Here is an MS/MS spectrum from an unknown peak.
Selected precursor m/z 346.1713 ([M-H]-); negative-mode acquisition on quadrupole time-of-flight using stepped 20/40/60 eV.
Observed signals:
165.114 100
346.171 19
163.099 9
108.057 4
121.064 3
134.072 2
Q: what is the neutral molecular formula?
C17H25N5OS
Proposed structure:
CC(C)(C)c1nc(CC(=O)N2CCC(c3n[nH]c(C)n3)CC2)cs1
